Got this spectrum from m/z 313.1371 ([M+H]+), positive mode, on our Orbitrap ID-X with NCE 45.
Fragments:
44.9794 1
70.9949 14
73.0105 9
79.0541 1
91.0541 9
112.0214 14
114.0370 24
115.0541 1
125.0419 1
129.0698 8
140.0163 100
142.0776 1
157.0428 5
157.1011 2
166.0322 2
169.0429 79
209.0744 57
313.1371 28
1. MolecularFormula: C18H20N2OS
2. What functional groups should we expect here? amide, benzene ring, thiazole
3. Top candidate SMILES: Cc1nc(C)c(C(=O)N2CC3(CC(c4ccccc4)C3)C2)s1
